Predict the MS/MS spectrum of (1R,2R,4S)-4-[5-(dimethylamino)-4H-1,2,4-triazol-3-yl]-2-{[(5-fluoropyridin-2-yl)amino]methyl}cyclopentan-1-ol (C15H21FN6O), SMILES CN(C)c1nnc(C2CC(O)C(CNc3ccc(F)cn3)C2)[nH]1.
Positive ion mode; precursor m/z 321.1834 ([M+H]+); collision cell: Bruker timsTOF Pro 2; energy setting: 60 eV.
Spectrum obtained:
#Product m/z,Relative
71.0610,10
77.0395,18
96.0250,76
98.0409,18
120.0553,9
125.0513,80
147.0797,12
161.0834,36
163.0983,35
175.0984,100
191.1301,13
CCS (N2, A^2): 178.2
